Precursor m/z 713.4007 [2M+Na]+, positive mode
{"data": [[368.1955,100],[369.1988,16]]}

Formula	C19H27N3O3
Fragments	368.1955 C19H27N3NaO3+
Instrument	Bruker timsTOF Pro 2
Collision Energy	40 eV
Ccs	255.0
